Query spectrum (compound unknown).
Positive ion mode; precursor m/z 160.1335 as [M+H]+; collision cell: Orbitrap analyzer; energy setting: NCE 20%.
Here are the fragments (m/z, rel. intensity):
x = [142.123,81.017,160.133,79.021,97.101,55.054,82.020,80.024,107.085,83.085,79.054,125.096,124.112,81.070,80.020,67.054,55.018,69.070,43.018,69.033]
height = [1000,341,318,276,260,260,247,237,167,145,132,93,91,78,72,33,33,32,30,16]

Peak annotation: 142.123 C8H16NO+; 107.085 C8H11+; 97.101 C7H13+; 83.085 C6H11+; 55.054 C4H7+
Identify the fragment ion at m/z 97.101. C7H13+
Candidate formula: C8H17NO2
Detected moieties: carboxylic acid, primary amine, long alkyl chain
Record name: 8-Aminooctanoic acid
Which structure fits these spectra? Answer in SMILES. NCCCCCCCC(=O)O
